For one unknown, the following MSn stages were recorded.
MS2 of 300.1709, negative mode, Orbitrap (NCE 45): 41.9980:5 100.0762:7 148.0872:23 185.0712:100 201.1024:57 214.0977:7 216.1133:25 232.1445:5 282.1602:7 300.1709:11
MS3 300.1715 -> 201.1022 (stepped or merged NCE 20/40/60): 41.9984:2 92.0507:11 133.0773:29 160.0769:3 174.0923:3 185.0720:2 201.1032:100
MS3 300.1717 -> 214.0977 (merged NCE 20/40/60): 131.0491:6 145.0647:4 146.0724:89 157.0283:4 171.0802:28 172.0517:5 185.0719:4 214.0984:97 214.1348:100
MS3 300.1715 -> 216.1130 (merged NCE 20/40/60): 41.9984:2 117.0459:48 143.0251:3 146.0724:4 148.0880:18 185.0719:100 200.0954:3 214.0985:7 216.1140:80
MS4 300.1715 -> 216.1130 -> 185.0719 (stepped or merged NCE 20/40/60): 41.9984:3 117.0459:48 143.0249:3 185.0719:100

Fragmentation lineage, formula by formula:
C17H22N3O2- -(C5H9NO)-> C12H13N2O-
C17H22N3O2- -(C5H10O)-> C12H12N3O-
C17H22N3O2- -(C5H8O)-> C12H14N3O- -(CH5N)-> C11H9N2O-
By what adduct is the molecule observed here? [M-H]-
Molecular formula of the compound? C17H23N3O2
Write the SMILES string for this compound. CCCCC(=O)NN=C(C)c1cccc(NC(=O)C2CC2)c1
